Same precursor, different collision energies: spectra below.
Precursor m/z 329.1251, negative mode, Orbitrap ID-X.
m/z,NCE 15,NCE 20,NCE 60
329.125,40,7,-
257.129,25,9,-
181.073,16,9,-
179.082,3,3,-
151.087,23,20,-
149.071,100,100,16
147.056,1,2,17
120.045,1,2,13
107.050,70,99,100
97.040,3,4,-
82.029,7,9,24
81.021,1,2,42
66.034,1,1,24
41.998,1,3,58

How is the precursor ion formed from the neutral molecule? [M-H]-. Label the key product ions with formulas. 181.073 C7H9N4O2-; 107.050 C7H7O-; 82.029 C4H4NO-; 66.034 C4H4N-; 41.998 CNO-. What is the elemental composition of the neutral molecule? C16H18N4O4. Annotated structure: O=C(O)Cn1cc(C(=O)N2CCC(OCc3ccccc3)C2)nn1.
